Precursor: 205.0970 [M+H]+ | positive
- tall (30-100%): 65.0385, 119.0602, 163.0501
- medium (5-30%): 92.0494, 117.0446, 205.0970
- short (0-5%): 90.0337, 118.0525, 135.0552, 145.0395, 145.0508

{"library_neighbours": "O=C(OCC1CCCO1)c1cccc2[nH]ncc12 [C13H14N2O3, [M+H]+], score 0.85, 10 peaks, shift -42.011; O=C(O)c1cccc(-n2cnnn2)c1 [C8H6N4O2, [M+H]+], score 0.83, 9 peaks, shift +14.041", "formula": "C11H12N2O2", "fragments": "163.0501 C8H7N2O2+; 119.0602 C7H7N2+; 117.0446 C7H5N2+", "neutral_losses": "C3H6 (propene) to 163.0501", "groups": "carboxylic acid, benzene ring, imidazole", "smiles": "CC(C)n1cnc2cc(C(=O)O)ccc21", "instrument": "Orbitrap ID-X, MSn scans merged into one pseudo-MS2", "collision_energy": "merged NCE 20/30/40/60"}
